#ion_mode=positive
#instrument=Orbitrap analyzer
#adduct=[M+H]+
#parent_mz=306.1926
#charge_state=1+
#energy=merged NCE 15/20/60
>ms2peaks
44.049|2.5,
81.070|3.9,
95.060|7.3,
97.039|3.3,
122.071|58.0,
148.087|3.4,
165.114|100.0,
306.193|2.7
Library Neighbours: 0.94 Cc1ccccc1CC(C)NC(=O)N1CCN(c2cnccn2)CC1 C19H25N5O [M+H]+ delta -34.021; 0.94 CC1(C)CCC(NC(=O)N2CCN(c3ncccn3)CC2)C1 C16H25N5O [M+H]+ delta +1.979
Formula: C15H23N5O2
Fragments: 165.114 C8H13N4+; 148.087 C8H10N3+; 122.071 C6H8N3+; 97.039 C4H5N2O+; 95.060 C5H7N2+; 81.070 C6H9+
Smiles: O=C(NC1CCC(O)CC1)N1CCN(c2cnccn2)CC1
